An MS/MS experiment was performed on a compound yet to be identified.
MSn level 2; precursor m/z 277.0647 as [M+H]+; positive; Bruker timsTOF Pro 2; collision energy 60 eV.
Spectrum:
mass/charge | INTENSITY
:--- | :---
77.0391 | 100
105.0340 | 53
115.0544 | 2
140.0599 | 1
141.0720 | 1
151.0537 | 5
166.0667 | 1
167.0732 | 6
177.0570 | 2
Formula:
C13H12N2O3S
Functional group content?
amide; sulfonamide; benzene ring
Please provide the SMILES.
NS(=O)(=O)c1cccc(NC(=O)c2ccccc2)c1
Common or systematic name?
N-(3-sulfamoylphenyl)benzamide
